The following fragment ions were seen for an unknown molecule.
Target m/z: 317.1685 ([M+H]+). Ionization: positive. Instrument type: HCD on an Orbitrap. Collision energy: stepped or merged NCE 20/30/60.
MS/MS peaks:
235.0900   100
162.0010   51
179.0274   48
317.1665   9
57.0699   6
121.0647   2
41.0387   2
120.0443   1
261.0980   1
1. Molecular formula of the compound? C18H24N2OS
2. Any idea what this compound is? 2-(butylsulfanyl)-3-cyclohexylquinazolin-4(3H)-one
3. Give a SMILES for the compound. CCCCSc1nc2ccccc2c(=O)n1C1CCCCC1
